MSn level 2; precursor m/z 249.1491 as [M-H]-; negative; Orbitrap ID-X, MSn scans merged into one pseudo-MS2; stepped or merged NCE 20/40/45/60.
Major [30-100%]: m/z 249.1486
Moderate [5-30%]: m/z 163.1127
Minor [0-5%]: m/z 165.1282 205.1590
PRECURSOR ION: C15H21O3-
NEUTRAL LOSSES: CO2 (carbon dioxide) to 205.1590
FORMULA: C15H22O3
CLASS: Lipids and lipid-like molecules > Prenol lipids > Sesquiterpenoids
NP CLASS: Terpenoids; Sesquiterpenoids
GROUPS: carboxylic acid; alcohol
SMILES: CC(=CC1CCC(C)C2C1=C(C)CC2O)C(=O)O
NAME: Hydroxyvalerenic Acid
